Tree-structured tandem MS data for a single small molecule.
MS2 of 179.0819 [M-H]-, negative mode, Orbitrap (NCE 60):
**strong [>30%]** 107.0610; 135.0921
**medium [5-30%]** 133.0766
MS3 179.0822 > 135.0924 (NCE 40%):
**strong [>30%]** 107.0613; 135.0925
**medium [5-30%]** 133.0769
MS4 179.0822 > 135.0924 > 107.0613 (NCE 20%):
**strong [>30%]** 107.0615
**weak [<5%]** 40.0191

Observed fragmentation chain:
C9H11N2O2- -(CO2)-> C8H11N2- -(C2H4)-> C6H7N2-
What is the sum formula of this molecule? C9H12N2O2
Tentative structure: O=C(O)Cc1n[nH]c2c1CCCC2
